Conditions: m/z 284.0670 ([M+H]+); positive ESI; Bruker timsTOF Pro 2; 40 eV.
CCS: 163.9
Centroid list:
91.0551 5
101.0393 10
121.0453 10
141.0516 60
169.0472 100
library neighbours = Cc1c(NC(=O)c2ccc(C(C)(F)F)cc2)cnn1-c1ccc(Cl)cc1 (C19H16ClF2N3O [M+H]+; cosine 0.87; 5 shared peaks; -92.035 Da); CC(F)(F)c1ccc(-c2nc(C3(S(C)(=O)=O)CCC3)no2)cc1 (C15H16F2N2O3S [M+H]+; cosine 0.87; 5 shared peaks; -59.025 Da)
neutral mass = 283.0591
formula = C12H11F2N3OS
precursor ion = C12H12F2N3OS+
groups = amide, benzene ring
smiles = Cc1nsc(NC(=O)c2ccc(C(C)(F)F)cc2)n1
